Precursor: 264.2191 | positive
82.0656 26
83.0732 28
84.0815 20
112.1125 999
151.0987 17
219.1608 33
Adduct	[M+H]+
Formula	C14H25N5
Smiles	CN1CCC(CN(C)c2ccnc(N(C)C)n2)CC1
Instrument	Bruker timsTOF Pro 2
Collision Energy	40 eV
Ccs	166.7
